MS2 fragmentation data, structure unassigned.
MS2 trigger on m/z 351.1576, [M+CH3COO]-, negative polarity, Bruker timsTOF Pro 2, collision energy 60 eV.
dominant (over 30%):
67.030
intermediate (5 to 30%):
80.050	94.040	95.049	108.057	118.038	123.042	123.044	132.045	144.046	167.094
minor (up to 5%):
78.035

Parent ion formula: C17H23N2O6-. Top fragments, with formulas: 144.046 C9H6NO-, 132.045 C8H6NO-, 123.044 C7H7O2-, 108.057 C7H8O-, 95.049 C6H7O-, 80.050 C5H6N-, 78.035 C5H4N-, 67.030 C3H3N2-. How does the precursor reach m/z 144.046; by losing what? C8H17NO5. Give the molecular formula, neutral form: C15H20N2O4. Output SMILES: CC(NC(=O)N1CCOCC1)c1ccc2c(c1)OCCO2. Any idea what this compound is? N-[1-(2,3-dihydro-1,4-benzodioxin-6-yl)ethyl]morpholine-4-carboxamide.
